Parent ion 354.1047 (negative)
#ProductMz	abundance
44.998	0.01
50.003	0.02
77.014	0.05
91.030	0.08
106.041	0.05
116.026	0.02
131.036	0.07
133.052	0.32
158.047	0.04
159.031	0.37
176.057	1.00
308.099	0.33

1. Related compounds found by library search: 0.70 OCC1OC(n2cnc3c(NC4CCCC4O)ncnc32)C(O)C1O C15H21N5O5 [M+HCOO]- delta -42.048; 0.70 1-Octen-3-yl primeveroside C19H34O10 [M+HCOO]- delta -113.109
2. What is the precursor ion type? [M+HCOO]-
3. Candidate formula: C12H15N5O5
4. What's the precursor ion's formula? C13H16N5O7-
5. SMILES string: NC(=O)c1cn(C2OC(CO)C(O)C2O)c2ncnc(N)c12
6. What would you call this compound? sangivamycin
7. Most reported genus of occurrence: Streptomyces
8. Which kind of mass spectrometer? Orbitrap ID-X, MSn scans merged into one pseudo-MS2
9. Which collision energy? stepped or merged NCE 15/20/40/60
